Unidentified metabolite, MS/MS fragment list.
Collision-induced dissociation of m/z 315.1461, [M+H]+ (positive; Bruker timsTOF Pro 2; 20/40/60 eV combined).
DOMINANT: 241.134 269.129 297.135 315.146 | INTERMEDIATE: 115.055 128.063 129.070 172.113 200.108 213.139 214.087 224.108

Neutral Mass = 314.1379
Precursor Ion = C16H19N4O3+
Fragments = 297.135 C16H17N4O2+, 214.087 C13H12NO2+, 200.108 C13H14NO+, 172.113 C12H14N+, 128.063 C10H8+
Neutral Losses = H2O (water) to 297.135
Formula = C16H18N4O3
Rdbe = 10
Groups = carboxylic acid; amide; benzene ring
Smiles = Cn1nncc1C(=O)NCC1CCCc2ccc(C(=O)O)cc21
Name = 8-{[(1-methyl-1H-1,2,3-triazol-5-yl)formamido]methyl}-5,6,7,8-tetrahydronaphthalene-2-carboxylic acid
